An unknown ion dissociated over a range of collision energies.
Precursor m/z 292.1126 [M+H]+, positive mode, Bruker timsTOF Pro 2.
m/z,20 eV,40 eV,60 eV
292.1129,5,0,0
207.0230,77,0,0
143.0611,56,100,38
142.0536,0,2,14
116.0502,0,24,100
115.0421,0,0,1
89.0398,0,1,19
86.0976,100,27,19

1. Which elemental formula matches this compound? C14H17N3O2S
2. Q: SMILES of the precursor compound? O=S(=O)(Nc1cccc2cccnc12)N1CCCCC1
3. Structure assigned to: N-(quinolin-8-yl)piperidine-1-sulfonamide
